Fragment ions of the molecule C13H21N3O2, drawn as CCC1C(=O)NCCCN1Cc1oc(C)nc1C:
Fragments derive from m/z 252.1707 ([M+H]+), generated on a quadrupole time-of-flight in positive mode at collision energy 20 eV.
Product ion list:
70.066  21 (C4H8N+);
72.082  50 (C4H10N+);
84.082  94 (C5H10N+);
98.061  38 (C5H8NO+);
110.061  370 (C6H8NO+);
115.123  30 (C6H15N2+);
127.124  999 (C7H15N2+);
143.119  20 (C7H15N2O+);
155.119  139 (C8H15N2O+);
252.172  22 (C13H22N3O2+)
